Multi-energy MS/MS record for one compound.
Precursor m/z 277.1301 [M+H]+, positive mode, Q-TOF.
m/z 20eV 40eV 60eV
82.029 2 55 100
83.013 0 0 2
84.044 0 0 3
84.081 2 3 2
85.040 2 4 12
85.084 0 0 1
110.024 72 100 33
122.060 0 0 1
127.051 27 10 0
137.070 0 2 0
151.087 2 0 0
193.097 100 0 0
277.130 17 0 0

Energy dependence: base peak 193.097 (C10H13N2O2+) at low CE -> 82.029 (C4H4NO+) at high CE.
Formula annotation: C13H16N4O3
Molecular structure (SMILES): Cc1ncoc1C(=O)NC1CCCC1Oc1cn[nH]c1
